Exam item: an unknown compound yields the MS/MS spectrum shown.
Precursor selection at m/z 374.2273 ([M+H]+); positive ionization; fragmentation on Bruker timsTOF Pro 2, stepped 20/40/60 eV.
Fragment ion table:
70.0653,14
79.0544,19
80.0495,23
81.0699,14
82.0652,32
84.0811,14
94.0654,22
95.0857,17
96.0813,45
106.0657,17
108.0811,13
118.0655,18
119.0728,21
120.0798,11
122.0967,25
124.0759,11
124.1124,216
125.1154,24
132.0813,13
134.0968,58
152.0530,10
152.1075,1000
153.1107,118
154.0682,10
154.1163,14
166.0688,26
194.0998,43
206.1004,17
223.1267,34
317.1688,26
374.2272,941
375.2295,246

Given [M+H]+, one obtains M = 374.2273 - 1.0073 = 373.2200 Da.
Of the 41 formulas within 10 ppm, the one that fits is C21H31N3OS (+3.3 ppm, RDBE 8).
So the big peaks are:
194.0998 C11H16NS+, loss of C10H16N2O
152.1075 C9H14NO+, loss of C12H18N2S
134.0968 C9H12N+, loss of C12H20N2OS
124.1124 C8H14N+, loss of C13H18N2OS
96.0813 C6H10N+, loss of C15H22N2OS
The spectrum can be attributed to 2-[1-(1-cyclopropylpiperidine-4-carbonyl)piperidin-3-yl]-4,5,6,7-tetrahydro-1,3-benzothiazole, C21H31N3OS, O=C(C1CCN(C2CC2)CC1)N1CCCC(c2nc3c(s2)CCCC3)C1.
